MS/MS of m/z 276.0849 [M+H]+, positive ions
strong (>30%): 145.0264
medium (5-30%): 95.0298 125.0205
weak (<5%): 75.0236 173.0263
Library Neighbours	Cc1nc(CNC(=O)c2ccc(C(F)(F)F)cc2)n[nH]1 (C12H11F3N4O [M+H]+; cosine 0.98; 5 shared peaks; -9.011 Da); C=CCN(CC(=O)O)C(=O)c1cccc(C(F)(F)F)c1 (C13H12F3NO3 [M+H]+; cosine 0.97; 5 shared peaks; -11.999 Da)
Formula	C12H12F3NO3
Precursor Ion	C12H13F3NO3+
Fragments	145.0264 C7H4F3+
Smiles	CC(C(=O)O)N(C)C(=O)c1ccc(C(F)(F)F)cc1
Name	2-{N-methyl-1-[4-(trifluoromethyl)phenyl]formamido}propanoic acid
Instrument	Bruker timsTOF Pro 2
Collision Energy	60 eV
